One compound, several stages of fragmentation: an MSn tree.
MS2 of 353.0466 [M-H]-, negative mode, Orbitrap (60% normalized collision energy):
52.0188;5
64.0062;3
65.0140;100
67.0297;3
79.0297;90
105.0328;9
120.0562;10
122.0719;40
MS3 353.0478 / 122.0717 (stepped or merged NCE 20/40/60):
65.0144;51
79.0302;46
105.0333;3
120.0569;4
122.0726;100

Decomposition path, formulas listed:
C14H14ClN4O3S-, minus C8H6ClNO3S gives C6H8N3-
Q: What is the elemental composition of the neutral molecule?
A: C14H15ClN4O3S
Q: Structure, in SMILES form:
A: Cc1ccc(Cl)cc1NC(=O)c1cc2n(n1)CCN(C)S2(=O)=O
